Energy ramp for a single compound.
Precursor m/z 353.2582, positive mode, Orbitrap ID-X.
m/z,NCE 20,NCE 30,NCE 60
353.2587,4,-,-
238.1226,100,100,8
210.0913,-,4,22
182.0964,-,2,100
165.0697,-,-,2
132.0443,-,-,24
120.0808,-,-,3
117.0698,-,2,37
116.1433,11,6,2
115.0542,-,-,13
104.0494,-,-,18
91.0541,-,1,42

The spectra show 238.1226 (C16H16NO+) as the strongest signal at low energy, with 182.0964 (C13H12N+) taking its place at high energy.
{"adduct": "[M]+", "fragments": "238.1226 C16H16NO+; 210.0913 C14H12NO+; 182.0964 C13H12N+; 132.0443 C8H6NO+; 116.1433 C7H18N+; 104.0494 C7H6N+", "formula": "C23H33N2O+", "class": "Benzenoids > Benzene and substituted derivatives > Diphenylmethanes", "smiles": "CC(C)[N+](C)(CCC(C(N)=O)(c1ccccc1)c1ccccc1)C(C)C", "name": "isopropamide"}
